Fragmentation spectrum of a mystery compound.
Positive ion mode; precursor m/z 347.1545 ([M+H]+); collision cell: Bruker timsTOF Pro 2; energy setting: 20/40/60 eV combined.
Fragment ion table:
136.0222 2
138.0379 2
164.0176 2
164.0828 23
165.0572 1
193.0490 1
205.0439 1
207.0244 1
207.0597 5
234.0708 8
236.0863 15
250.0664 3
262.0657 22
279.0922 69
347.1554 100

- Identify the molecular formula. C17H22N4O2S
- Give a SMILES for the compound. Cc1nc(-c2c(C)c(C)nn(C)c2=O)sc1C(=O)NC(C)C1CC1
